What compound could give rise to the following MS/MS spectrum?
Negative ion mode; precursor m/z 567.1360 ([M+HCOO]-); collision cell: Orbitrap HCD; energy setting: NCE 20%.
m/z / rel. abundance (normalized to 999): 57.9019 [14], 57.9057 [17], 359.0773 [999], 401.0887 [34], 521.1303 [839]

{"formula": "C24H26O13", "name": "Iridin", "smiles": "COc1cc(-c2coc3cc(OC4OC(CO)C(O)C(O)C4O)c(OC)c(O)c3c2=O)cc(O)c1OC", "main_genus": "Iris"}
